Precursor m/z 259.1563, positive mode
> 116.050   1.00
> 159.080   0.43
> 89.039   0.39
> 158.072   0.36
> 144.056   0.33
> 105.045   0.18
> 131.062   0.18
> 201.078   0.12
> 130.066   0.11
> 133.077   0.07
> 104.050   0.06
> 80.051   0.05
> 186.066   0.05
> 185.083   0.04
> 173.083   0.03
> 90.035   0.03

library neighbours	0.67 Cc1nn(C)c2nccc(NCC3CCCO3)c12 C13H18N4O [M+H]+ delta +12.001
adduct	[M+H]+
candidate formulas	C14H18N4O (+3.7 ppm), C9H18F4N4 (+8.8 ppm), C7H15FN10 (+9.7 ppm); 11 CHNOPSFCl formulas within 10 ppm
formula	C14H18N4O
precursor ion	C14H19N4O+
fragments	201.078 C10H9N4O+; 186.066 C10H8N3O+; 185.083 C10H9N4+; 173.083 C9H9N4+; 158.072 C9H8N3+; 144.056 C8H6N3+; 80.051 C5H6N+
smiles	CC(C)CNC(=O)c1cn(C)nc1-c1ccncc1
instrument	Bruker timsTOF Pro 2
collision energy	60 eV
